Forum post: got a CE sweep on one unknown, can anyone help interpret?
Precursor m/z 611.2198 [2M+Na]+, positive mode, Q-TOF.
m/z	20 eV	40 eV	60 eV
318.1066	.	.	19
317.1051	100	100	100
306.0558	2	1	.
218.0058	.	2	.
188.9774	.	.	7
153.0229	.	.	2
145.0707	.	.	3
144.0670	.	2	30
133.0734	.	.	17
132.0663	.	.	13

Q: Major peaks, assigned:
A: 133.0734 C6H10N2Na+
Q: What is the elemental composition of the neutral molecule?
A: C13H18N4O2S
Q: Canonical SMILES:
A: Cc1cccc(N(C)S(=O)(=O)c2cn(C(C)C)cn2)n1
